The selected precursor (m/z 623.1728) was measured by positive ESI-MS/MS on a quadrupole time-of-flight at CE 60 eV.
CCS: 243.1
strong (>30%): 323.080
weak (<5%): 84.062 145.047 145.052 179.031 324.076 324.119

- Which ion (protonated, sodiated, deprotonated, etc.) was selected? [2M+Na]+
- Molecular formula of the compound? C16H13FN2O3
- Elemental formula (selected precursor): C32H26F2N4NaO6+
- Give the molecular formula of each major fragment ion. 323.080 C16H13FN2NaO3+
